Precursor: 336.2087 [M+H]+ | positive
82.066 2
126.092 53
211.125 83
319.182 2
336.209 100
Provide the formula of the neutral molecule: C18H26FN3O2. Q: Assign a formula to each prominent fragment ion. 211.125 C11H16FN2O+, 126.092 C7H12NO+. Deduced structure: c1cc(F)cc(OC)c1N1CCN(C(=O)CC2CCNCC2)CC1. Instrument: Bruker timsTOF Pro 2. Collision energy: 20 eV. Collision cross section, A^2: 188.4.
